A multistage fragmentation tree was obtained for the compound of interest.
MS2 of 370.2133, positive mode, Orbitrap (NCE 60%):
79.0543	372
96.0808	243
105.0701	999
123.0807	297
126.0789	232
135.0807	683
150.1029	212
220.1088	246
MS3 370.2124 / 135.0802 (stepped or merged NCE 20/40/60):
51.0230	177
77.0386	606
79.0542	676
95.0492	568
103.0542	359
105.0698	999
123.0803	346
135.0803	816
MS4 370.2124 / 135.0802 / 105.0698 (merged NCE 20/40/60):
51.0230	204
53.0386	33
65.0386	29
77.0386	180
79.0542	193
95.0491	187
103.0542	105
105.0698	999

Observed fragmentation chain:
C21H28N3O3+, minus C12H17N3O2 gives C9H11O+, minus CH2O gives C8H9+
Q: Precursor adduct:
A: [M+H]+
Q: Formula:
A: C21H27N3O3
Q: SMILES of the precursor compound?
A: Cc1ccc(C)c(OCC(=O)N2CCC3CCC32c2nnc(C(C)C)o2)c1
